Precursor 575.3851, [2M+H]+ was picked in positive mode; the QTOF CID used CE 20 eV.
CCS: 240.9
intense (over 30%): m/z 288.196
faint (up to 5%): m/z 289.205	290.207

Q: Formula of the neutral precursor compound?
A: C18H25NO2
